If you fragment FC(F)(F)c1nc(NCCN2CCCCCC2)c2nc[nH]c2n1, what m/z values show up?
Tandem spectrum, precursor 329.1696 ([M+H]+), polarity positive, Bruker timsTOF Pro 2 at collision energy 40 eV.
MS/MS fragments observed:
mz,intensity,formula
230.0656,100,C8H7F3N5+
210.0594,12,C8H6F2N5+
126.1287,9,C8H16N+
Ion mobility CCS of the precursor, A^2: 168.2
